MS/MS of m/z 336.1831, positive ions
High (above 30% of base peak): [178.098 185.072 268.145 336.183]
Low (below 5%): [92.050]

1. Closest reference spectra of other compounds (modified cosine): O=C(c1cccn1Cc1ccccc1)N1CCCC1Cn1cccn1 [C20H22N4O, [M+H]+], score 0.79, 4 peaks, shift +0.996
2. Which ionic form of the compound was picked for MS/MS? [M+H]+
3. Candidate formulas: C8H24ClF2N9O (-0.6 ppm), C18H26ClN3O (-1.8 ppm), C19H21N5O (+3.6 ppm), C16H25N5OS (-6.4 ppm), C14H21F4N5 (+7.5 ppm); 25 CHNOPSFCl formulas within 10 ppm
4. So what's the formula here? C19H21N5O
5. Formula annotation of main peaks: 268.145 C16H18N3O+, 185.072 C11H9N2O+, 178.098 C9H12N3O+
6. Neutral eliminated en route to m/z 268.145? C3H4N2
7. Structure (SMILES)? O=C(c1cccn1Cc1cccnc1)N1CCCC1Cn1cccn1
8. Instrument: Bruker timsTOF Pro 2
9. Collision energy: 20 eV
10. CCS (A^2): 170.3
